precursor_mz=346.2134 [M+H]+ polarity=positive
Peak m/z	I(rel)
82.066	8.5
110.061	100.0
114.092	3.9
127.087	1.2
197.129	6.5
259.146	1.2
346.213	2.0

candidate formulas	C19H27N3O3 (+2.6 ppm), C13H29F2N3O5 (-4.1 ppm), C15H31F3NO2P (+4.8 ppm), C19H27F4N (-5.3 ppm), C16H28F5NO (-8.6 ppm); 27 CHNOPSFCl formulas within 10 ppm
formula	C19H27N3O3
precursor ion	C19H28N3O3+
groups	amide, lactam, tertiary amine, benzene ring, morpholine
smiles	Cc1ccccc1CC(=O)NC1CC(=O)N(CCN2CCOCC2)C1
name	2-(2-methylphenyl)-N-{1-[2-(morpholin-4-yl)ethyl]-5-oxopyrrolidin-3-yl}acetamide
instrument	Bruker timsTOF Pro 2
collision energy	40 eV
ccs	178.9
